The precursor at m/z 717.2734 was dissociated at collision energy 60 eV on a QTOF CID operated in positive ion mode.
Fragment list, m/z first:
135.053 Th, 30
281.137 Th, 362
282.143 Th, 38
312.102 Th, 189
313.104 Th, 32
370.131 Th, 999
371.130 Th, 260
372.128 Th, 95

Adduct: [2M+Na]+
Formula: C16H21N5O2S
Groups: amide, thioether, benzene ring, morpholine
Smiles: CCc1cccc(-n2c(SCC(N)=O)nnc2N2CCOCC2)c1
